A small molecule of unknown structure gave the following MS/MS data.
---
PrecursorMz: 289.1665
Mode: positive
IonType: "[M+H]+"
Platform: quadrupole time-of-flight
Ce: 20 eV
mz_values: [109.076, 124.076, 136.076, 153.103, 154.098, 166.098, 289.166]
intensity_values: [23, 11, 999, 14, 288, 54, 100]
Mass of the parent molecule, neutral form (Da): 288.1586. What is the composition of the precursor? C15H21N4O2+. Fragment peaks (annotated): 166.098 C8H12N3O+; 154.098 C7H12N3O+; 136.076 C8H10NO+. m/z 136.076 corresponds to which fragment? C8H10NO+. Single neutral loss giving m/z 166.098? C7H9NO. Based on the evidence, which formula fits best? C15H20N4O2. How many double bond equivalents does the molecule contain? 8. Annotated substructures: amide, pyridine, pyrazole. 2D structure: Cc1cc(C)n(CC(=O)NCc2c(C)cc(C)[nH]c2=O)n1.
